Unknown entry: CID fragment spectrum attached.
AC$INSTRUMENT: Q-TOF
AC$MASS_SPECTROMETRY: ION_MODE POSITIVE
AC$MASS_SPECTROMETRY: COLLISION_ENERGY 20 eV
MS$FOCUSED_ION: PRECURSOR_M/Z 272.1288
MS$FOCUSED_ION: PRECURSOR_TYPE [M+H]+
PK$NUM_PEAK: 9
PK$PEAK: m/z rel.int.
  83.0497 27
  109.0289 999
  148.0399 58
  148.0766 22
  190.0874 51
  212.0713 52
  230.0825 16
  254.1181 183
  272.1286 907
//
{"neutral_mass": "271.1208", "precursor_ion": "C16H18NO3+", "fragments": "254.1181 C16H16NO2+; 212.0713 C13H10NO2+; 190.0874 C11H12NO2+; 148.0399 C8H6NO2+; 109.0289 C6H5O2+", "formula": "C16H17NO3", "rdbe": "9", "name": "N-(2,2-dimethyl-2,3-dihydro-1-benzofuran-7-yl)-5-methylfuran-2-carboxamide", "smiles": "Cc1ccc(C(=O)Nc2cccc3c2OC(C)(C)C3)o1"}
